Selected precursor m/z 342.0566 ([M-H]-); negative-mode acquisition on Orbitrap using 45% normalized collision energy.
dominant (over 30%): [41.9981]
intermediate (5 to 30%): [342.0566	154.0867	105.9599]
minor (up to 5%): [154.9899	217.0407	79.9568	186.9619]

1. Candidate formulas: C12H16ClF2NO6 (+1.3 ppm), C15H18ClNO4S (-1.8 ppm), C14H10FN7OS (-3.7 ppm), C11H11ClF5N5 (+4.6 ppm), C15H16Cl2FN3O (-4.6 ppm); 51 CHNOPSFCl formulas within 5 ppm
2. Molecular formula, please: C15H18ClNO4S
3. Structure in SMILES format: O=C(NS(=O)(=O)Cc1cccc(Cl)c1)C1(C)CC2CCC1O2
